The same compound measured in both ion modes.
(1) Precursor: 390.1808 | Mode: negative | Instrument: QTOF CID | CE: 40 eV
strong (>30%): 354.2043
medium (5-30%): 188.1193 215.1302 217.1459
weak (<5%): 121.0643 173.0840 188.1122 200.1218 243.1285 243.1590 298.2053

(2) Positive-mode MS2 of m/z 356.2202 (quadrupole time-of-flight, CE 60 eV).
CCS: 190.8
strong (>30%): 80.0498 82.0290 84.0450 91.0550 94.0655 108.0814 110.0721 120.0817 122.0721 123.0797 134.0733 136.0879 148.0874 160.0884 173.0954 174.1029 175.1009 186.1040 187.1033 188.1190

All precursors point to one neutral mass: 355.2114 from 390.1808 as [M+Cl]-, 355.2129 from 356.2202 as [M+H]+.
Provide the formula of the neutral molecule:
C18H25N7O
Major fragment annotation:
from the [M+Cl]- precursor, 354.2043 C18H24N7O-, 217.1459 C12H17N4-, 215.1302 C12H15N4-, 188.1193 C11H14N3-
Enter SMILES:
CCn1nnc(C)c1C(=O)N1CC(c2nc(C3CC3)n[nH]2)C(C2CC2)C1
